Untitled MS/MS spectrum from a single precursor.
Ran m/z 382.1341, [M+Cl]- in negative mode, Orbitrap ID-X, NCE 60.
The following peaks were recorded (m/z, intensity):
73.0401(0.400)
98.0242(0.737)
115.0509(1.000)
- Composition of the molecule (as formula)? C18H22FN3O3
- SMILES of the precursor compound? C(c1c[nH]c2cc(F)ccc12)C(NC(C)=O)C(=O)N1CCC(CO)C1
